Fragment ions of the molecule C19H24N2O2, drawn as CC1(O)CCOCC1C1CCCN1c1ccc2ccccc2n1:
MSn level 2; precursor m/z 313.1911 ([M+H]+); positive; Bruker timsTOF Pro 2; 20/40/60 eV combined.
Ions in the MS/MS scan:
+++ (over 30%): 128.050 / 197.108 / 313.192 | ++ (5 to 30%): 157.076 / 182.084 / 295.181 | + (up to 5%): 77.038 / 79.054 / 145.076 / 168.080 / 169.077 / 180.081 / 181.078 / 195.092
